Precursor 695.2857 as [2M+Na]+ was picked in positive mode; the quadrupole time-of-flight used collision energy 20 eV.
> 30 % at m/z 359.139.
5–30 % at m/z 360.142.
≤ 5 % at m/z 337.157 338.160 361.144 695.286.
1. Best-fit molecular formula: C17H21FN2O4
